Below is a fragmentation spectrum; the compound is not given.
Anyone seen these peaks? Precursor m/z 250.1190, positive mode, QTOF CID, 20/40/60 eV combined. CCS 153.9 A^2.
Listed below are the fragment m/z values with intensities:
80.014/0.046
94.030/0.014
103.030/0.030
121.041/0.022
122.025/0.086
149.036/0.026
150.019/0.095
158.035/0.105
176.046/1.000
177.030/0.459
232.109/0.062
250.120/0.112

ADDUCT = [M+H]+
FORMULA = C12H15N3O3
SMILES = c1nc2oc(C)c(C(=O)NCC(C)C)c2c(=O)[nH]1
